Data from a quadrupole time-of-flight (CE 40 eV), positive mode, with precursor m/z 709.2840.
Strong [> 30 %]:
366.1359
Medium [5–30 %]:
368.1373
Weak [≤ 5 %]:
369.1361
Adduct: [2M+Na]+
Formula: C17H21N5OS
